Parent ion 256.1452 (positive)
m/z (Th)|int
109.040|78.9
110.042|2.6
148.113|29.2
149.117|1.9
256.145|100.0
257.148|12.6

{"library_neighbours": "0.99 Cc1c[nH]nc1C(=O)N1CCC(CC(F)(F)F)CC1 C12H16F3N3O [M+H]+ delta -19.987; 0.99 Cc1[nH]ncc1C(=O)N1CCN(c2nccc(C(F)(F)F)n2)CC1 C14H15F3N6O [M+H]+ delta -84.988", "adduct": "[M+H]+", "neutral_mass": "255.1372", "formula": "C15H17N3O", "groups": "amide, benzene ring, pyrazole", "smiles": "Cc1cc(C(=O)N2CCCCc3ccccc32)[nH]n1", "instrument": "Bruker timsTOF Pro 2", "collision_energy": "20 eV", "ccs": "154.4"}
